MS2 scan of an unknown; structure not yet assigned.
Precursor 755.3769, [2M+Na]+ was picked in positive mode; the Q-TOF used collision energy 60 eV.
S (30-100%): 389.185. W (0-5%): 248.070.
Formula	C22H26N2O3
Smiles	O=C(Cc1cccc2ccccc12)NCC(=O)N1CCOC2CCCCC21
